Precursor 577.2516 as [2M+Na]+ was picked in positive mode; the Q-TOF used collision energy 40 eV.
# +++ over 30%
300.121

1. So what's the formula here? C15H19NO4
2. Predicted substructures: carboxylic acid, amide, benzene ring, pyrrolidine
3. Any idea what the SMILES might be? Cc1cccc(C)c1OCC(=O)N1CCC(C(=O)O)C1
